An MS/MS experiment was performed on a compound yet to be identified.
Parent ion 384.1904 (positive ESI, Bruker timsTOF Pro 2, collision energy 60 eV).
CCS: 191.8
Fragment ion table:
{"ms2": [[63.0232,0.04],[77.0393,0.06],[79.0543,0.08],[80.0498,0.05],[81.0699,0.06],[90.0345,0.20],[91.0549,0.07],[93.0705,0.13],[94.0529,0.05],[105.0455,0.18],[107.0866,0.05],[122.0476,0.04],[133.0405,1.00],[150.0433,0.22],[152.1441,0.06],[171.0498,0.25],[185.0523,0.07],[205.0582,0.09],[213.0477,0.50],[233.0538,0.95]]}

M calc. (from [M+H]+): 384.1904 - 1.0073 = 383.1831 Da
The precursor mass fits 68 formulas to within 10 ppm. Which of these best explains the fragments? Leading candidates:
C14H22FN9O3 +0.4 ppm, 100%
C12H24F3N9S +1.0 ppm, 96%
C14H30FN5O2S2 +1.6 ppm, 99%
C19H24F3N3O2 +2.8 ppm, 100%
C13H26FN5O7 +3.9 ppm, 99%
The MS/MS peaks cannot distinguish C19H24F3N3O2 from C14H22FN9O3. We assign C19H24F3N3O2 (+2.8 ppm error, RDBE 8).
Main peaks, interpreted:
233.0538 C9H8F3N2O2+, loss of C10H17N
213.0477 C9H7F2N2O2+, loss of C10H18FN
205.0582 C8H8F3N2O+, loss of C11H17NO
185.0523 C8H7F2N2O+, loss of C11H18FNO
152.1441 C10H18N+, loss of C9H7F3N2O2
150.0433 C7H6N2O2+, loss of C12H19F3N
81.0699 C6H9+, loss of C13H16F3N3O2
80.0498 C5H6N+, loss of C14H19F3N2O2
79.0543 C6H7+, loss of C13H18F3N3O2
Interpreted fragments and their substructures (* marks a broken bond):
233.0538 *C(=O)NCc1ccnc(OCC(F)(F)F)c1
205.0582 *NCc1ccnc(OCC(F)(F)F)c1
152.1441 *N1CCCC2(CC=CCC2)C1
150.0433 *Oc1cc(CNC(*)=O)ccn1
It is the C19H24F3N3O2 compound drawn as O=C(NCc1ccnc(OCC(F)(F)F)c1)N1CCCC2(CC=CCC2)C1.
